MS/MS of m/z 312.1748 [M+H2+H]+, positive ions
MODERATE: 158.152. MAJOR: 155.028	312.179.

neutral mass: 309.1511
formula: C15H23N3O2S
fragments: 155.028 C6H7N2OS+
smiles: O=C(NCCc1nccs1)N1CCC(C2CCCO2)CC1
instrument: Bruker timsTOF Pro 2
collision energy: 20 eV
ccs: 181.5
